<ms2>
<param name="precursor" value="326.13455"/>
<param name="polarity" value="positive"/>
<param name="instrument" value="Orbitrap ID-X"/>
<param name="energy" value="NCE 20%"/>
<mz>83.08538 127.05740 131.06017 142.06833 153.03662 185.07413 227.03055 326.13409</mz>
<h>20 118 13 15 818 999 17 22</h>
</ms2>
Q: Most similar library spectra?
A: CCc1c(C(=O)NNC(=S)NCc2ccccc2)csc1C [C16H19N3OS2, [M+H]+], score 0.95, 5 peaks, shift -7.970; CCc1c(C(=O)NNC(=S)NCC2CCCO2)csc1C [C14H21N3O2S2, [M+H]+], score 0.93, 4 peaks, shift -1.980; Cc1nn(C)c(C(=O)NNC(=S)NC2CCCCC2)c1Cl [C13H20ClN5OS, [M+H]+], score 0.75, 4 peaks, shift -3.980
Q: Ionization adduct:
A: [M+H]+
Q: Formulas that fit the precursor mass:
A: C12H21F2N3O3S (+0.3 ppm), C16H24NO2PS (+2.3 ppm), C9H20ClN7O4 (+2.3 ppm), C15H23N3OS2 (-3.0 ppm), C15H15N7O2 (-4.5 ppm); 20 CHNOPSFCl formulas within 5 ppm
Q: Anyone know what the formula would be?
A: C15H23N3OS2
Q: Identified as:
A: N-cyclohexyl-2-[(4-ethyl-5-methyl-3-thienyl)carbonyl]hydrazinecarbothioamide
Q: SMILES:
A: CCc1c(C(=O)NNC(=S)NC2CCCCC2)csc1C
